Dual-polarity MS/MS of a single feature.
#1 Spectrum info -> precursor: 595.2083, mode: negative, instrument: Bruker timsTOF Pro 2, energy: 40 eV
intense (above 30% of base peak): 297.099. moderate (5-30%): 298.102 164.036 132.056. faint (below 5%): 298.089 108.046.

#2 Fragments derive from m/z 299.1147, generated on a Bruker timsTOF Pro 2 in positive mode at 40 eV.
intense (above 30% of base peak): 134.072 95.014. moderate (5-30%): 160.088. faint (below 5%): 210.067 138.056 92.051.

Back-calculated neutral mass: 298.1078 from 595.2083 as [2M-H]-; 298.1074 from 299.1147 as [M+H]+.
Formula	C15H14N4O3
Fragments	from the [2M-H]- precursor, 297.099 C15H13N4O3-, 164.036 C8H6NO3-, 132.056 C7H6N3-
Smiles	CC(NC(=O)c1ccoc1)C(=O)Nc1nc2ccccc2[nH]1
